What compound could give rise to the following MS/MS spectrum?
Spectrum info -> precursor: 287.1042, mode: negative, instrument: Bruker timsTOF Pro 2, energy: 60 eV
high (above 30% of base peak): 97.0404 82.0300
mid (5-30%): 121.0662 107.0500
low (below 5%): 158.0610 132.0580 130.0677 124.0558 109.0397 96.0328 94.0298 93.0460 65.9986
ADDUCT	[M-H]-
NEUTRAL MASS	288.1110
PRECURSOR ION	C15H15N2O4-
FRAGMENTS	158.0610 C10H8NO-; 121.0662 C8H9O-; 107.0500 C7H7O-; 97.0404 C4H5N2O-; 82.0300 C4H4NO-
FORMULA	C15H16N2O4
RDBE	9
GROUPS	carboxylic acid, tertiary amine, benzene ring
SMILES	Cc1ccc2c(c1)CN(Cc1nc(C(=O)O)co1)CCO2
